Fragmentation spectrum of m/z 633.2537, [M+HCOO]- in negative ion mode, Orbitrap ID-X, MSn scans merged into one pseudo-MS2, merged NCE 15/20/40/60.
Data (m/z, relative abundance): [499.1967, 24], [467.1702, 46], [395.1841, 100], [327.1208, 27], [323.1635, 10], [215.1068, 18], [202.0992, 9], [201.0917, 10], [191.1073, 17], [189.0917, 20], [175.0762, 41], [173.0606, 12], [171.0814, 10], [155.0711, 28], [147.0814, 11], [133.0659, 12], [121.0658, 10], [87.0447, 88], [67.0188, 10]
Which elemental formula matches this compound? C31H40O11
Molecular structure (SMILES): COC(=O)C(O)C1C(C)(C)C(OC(=O)C(C)C)C2(O)C(=O)C1(C)C1CCC3(C)C(c4ccoc4)OC(=O)CC3C13OC23
Documented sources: Swietenia humilis, Swietenia macrophylla
